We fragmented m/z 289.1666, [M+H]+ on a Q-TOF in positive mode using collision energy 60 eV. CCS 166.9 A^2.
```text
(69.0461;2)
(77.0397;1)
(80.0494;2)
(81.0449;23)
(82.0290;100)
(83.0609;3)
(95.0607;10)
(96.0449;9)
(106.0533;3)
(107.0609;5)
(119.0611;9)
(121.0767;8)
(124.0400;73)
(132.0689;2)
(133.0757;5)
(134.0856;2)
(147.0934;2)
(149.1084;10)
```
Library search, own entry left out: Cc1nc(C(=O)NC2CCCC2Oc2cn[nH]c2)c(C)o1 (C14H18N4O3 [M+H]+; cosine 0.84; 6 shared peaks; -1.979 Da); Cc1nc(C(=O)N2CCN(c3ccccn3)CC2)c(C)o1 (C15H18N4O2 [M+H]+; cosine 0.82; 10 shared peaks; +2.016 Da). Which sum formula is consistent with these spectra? C15H20N4O2. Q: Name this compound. 1-(2,5-dimethyl-1,3-oxazole-4-carbonyl)-4-[(1H-imidazol-2-yl)methyl]piperidine. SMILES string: Cc1nc(C(=O)N2CCC(Cc3ncc[nH]3)CC2)c(C)o1.
